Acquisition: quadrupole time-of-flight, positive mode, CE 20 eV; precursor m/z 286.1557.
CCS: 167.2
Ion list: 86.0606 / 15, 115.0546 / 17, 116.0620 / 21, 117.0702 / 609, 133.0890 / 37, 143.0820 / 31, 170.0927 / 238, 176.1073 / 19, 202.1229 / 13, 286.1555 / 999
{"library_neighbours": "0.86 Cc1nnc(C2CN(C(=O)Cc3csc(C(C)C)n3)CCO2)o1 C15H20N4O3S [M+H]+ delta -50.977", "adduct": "[M+H]+", "candidate_formulas": "C16H19N3O2 (+2.4 ppm), C11H20ClN7 (+5.4 ppm), C12H25ClFNO3 (-8.0 ppm); 20 CHNOPSFCl formulas within 10 ppm", "formula": "C16H19N3O2", "smiles": "c1ccc2c(c1)CC(NC1COCC1Oc1cn[nH]c1)C2"}
